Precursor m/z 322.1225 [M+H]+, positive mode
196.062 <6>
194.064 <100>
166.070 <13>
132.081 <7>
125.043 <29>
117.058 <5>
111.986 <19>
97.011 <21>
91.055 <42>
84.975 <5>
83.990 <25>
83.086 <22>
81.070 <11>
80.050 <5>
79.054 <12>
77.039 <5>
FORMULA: C15H19N3O3S
PRECURSOR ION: C15H20N3O3S+
FRAGMENTS: 194.064 C10H12NOS+; 166.070 C9H12NS+; 111.986 C4H2NOS+; 83.990 C3H2NS+; 83.086 C6H11+
SMILES: O=C1CCC(NC(=O)c2csc(C3CCCCC3)n2)C(=O)N1
INSTRUMENT: Bruker timsTOF Pro 2
COLLISION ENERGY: 60 eV
CCS: 181.8
